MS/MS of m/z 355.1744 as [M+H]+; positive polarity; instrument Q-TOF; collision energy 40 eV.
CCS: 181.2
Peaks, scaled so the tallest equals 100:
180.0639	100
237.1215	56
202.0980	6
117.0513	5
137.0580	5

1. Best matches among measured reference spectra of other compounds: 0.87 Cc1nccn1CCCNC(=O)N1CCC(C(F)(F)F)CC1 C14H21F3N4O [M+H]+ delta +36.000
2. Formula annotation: C17H21F3N4O
3. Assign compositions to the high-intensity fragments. 237.1215 C10H16F3N2O+; 202.0980 C11H12N3O+; 180.0639 C7H9F3NO+
4. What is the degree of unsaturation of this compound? 8
5. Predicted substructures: urea; benzene ring; piperidine; imidazole; trifluoromethyl
6. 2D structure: O=C(NCCCn1cnc2ccccc21)N1CCCC(C(F)(F)F)C1
7. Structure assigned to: N-[3-(1H-1,3-benzodiazol-1-yl)propyl]-3-(trifluoromethyl)piperidine-1-carboxamide
